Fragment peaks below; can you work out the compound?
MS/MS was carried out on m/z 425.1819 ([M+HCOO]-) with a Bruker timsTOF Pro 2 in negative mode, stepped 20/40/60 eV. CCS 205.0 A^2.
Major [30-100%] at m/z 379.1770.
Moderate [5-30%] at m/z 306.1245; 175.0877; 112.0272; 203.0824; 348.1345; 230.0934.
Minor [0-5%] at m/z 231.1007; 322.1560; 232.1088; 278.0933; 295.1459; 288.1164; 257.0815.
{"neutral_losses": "CH2O2 (formic acid from the adduct) to 379.1770", "formula": "C21H24N4O3", "smiles": "CNC(=O)CN(Cc1ccccc1)C(=O)c1ccc2c(c1)NC(=O)CCN2C"}
